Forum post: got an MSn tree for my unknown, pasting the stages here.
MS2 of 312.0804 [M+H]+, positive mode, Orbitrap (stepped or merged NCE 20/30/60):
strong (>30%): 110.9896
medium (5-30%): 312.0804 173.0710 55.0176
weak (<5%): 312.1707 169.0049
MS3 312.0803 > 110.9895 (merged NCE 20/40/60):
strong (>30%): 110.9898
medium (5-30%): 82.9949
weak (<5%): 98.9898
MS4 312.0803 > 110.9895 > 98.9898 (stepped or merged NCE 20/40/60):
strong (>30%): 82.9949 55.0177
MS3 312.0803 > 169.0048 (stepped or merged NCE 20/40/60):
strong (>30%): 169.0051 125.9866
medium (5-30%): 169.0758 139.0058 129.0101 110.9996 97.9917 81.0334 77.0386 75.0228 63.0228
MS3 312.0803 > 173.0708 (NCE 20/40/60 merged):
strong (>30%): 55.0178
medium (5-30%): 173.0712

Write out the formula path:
C16H14N3O2S+ -(C11H11N3O)-> C5H3OS+ -(C)-> C4H3OS+
C16H14N3O2S+ -(C6H5NOS)-> C10H9N2O+
Deduce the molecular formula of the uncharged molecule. C16H13N3O2S. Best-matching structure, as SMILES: O=C(c1cccs1)N1CC(c2nc(-c3ccccc3)no2)C1.
